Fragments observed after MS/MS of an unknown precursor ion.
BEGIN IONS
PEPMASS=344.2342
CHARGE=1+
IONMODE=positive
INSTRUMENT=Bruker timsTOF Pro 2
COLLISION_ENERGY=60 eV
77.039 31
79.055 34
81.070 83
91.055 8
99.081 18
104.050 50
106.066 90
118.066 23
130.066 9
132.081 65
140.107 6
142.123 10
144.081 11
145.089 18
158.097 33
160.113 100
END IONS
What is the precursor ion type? [M+H]+
If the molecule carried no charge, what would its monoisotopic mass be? 343.2260
What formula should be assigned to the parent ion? C20H30N3O2+
Major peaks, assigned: 160.113 C11H14N+; 132.081 C9H10N+; 106.066 C7H8N+; 104.050 C7H6N+; 81.070 C6H9+
Annotate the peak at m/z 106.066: C7H8N+
Neutral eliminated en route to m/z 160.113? C9H16N2O2
Characteristic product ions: 77.039 = phenyl
Identify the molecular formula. C20H29N3O2
Note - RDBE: 8
Please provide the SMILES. C1CCC2(C1)CN(C(=O)NC1CCN(c3ccccc3)CC1)CCO2
